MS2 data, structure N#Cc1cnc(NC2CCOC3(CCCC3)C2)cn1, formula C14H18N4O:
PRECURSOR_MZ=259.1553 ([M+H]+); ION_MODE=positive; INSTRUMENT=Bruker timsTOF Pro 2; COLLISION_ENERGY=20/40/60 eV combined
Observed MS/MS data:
- (67.0537 73)
- (77.0385 59)
- (85.0654 40)
- (93.0448 110)
- (93.0702 42)
- (94.0400 139)
- (105.0451 43)
- (106.0400 73)
- (107.0477 95)
- (109.1010 49)
- (120.0559 254)
- (121.0513 291)
- (132.0556 111)
- (137.0965 42)
- (145.0515 45)
- (147.0669 530)
- (159.0666 223)
- (177.0777 678)
- (232.1446 63)
- (259.1561 1000)
